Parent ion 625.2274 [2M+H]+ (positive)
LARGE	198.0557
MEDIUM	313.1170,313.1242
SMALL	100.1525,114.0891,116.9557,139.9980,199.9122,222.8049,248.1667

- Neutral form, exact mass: 312.1110
- Predicted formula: C17H16N2O4
- Which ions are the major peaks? 313.1170 C17H17N2O4+, 198.0557 C12H8NO2+
- Structure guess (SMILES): O=C(O)C1CCN(C(=O)c2ccccc2Oc2cccnc2)C1
- Molecule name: 1-[2-(pyridin-3-yloxy)benzoyl]pyrrolidine-3-carboxylic acid
- MS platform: Bruker timsTOF Pro 2
- Which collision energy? 60 eV
- CCS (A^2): 232.5
